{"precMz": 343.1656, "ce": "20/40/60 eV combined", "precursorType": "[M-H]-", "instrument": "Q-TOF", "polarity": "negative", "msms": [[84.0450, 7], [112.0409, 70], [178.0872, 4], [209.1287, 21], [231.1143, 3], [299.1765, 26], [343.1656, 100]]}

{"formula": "C19H24N2O4", "groups": "carboxylic acid, amide, lactam, benzene ring", "smiles": "CN(Cc1ccc(C(=O)O)cc1)C(=O)C1CC(=O)N(C2CCCC2)C1"}
